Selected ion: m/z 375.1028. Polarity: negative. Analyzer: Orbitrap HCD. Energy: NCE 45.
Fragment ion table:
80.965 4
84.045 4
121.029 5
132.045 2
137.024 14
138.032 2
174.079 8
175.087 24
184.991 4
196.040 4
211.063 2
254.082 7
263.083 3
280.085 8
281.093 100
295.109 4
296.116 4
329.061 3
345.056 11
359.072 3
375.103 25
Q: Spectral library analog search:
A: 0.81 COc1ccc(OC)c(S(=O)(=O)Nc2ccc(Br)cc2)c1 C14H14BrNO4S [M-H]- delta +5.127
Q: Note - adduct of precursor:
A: [M-H]-
Q: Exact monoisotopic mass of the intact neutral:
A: 376.1093
Q: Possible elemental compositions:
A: C11H26ClN4O4PS (0.0 ppm), C18H20N2O5S (+2.1 ppm), C11H18ClFN10S (-2.2 ppm); 68 CHNOPSFCl formulas within 5 ppm
Q: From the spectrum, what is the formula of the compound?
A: C18H20N2O5S
Q: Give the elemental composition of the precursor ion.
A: C18H19N2O5S-
Q: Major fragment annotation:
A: 345.056 C16H13N2O5S-, 175.087 C10H11N2O-, 174.079 C10H10N2O-, 121.029 C7H5O2-, 84.045 C4H6NO-
Q: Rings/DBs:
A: 10
Q: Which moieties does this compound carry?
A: lactam, methoxy, aniline nitrogen, sulfonamide, benzene ring
Q: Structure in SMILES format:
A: COc1ccc(OC)c(S(=O)(=O)Nc2cccc(N3CCCC3=O)c2)c1
